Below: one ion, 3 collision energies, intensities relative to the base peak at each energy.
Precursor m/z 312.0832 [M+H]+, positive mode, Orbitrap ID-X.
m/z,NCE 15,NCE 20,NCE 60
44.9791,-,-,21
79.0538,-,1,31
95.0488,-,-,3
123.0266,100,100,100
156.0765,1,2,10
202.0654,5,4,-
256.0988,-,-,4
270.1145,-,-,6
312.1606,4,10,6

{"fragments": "123.0266 C7H7S+; 44.9791 CHS+", "formula": "C13H17N3O2S2", "smiles": "O=C1NCCN1C(=O)N1CCSC(c2cccs2)CC1"}
